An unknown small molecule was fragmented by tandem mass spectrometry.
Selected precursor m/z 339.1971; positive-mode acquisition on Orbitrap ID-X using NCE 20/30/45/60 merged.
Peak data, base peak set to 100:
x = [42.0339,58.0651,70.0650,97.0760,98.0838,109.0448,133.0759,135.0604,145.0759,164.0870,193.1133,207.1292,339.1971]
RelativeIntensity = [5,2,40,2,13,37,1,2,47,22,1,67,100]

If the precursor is [M+H]+, then M = 339.1971 - 1.0073 = 338.1898 Da.
5 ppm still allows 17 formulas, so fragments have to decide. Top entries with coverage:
C10H21F3N10 -1.3 ppm, 70%
C20H23FN4 -2.5 ppm, 100%
C15H26N6OS +2.8 ppm, 46%
Fragments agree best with C20H23FN4, which has 11 rings plus double bonds and a -2.5 ppm error.
Product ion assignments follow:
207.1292 C12H16FN2+, loss of C8H8N2
164.0870 C10H11FN+, loss of C10H13N3
145.0759 C9H9N2+, loss of C11H15FN2
109.0448 C7H6F+, loss of C13H18N4; fluorobenzyl
98.0838 C5H10N2+, loss of C15H14FN2
70.0650 C4H8N+, loss of C16H16FN3
42.0339 C2H4N+, loss of C18H20FN3
Fragment-to-structure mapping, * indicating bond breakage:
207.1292 *CN1CCN(Cc2cccc(F)c2)CC1
145.0759 *Cc1nc2ccccc2n1C
109.0448 *Cc1cccc(F)c1
Final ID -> Cn1c(CN2CCN(Cc3cccc(F)c3)CC2)nc2ccccc21 | C20H23FN4
